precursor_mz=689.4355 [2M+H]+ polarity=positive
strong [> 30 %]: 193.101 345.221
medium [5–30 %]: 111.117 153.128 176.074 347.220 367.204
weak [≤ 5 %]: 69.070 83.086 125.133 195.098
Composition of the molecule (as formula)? C17H32N2O3S
Exercise: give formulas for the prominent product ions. 176.074 C7H14NO2S+, 153.128 C10H17O+, 125.133 C9H17+, 111.117 C8H15+
Molecular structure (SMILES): CC1(C)CCCCC1CC(=O)NCC1CCN(S(C)(=O)=O)CC1
Q: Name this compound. 2-(2,2-dimethylcyclohexyl)-N-[(1-methanesulfonylpiperidin-4-yl)methyl]acetamide
Instrument: Bruker timsTOF Pro 2
Which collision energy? 20/40/60 eV combined
CCS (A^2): 264.5
